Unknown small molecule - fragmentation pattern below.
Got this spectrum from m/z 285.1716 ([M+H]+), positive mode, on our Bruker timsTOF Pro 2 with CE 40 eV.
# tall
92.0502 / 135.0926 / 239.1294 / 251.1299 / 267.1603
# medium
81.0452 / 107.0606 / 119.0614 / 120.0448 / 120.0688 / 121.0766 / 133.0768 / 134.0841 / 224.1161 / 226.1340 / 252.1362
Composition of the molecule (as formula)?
C16H20N4O
Canonical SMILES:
Cc1cccc(C(=O)N(C)CC2CCn3ccnc3C2)n1
